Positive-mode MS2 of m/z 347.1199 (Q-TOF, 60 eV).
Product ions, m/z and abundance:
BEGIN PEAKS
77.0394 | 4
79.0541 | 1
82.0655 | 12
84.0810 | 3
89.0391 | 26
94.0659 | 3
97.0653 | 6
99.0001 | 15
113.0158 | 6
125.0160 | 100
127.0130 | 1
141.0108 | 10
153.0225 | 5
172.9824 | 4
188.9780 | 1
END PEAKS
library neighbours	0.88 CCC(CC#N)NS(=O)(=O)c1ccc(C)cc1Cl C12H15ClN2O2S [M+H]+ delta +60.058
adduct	[M+H]+
neutral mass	346.1118
formula	C15H23ClN2O3S
groups	tertiary amine, sulfonamide, benzene ring, aryl chloride
smiles	Cc1ccc(S(=O)(=O)NCC2(N(C)C)CCOCC2)c(Cl)c1
